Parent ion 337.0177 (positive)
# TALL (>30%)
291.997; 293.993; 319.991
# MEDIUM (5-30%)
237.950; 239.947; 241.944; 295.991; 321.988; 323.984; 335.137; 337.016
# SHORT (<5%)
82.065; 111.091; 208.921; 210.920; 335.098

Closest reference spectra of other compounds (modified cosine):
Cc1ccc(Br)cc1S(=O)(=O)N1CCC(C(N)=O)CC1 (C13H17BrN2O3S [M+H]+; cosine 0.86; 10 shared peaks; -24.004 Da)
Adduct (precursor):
[M+H]+
Proposed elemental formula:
C12H14Cl2N2O3S
Annotate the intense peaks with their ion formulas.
319.991 C12H12Cl2NO3S+, 291.997 C11H12Cl2NO2S+, 237.950 C7H6Cl2NO2S+, 82.065 C5H8N+
What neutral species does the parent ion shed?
H3N (ammonia) to 319.991, CH3NO (formamide (or NH3 + CO)) to 291.997
Report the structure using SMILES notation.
NC(=O)C1CCN(S(=O)(=O)c2ccc(Cl)c(Cl)c2)CC1
MS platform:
Bruker timsTOF Pro 2
CE:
20 eV
CCS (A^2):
168.3
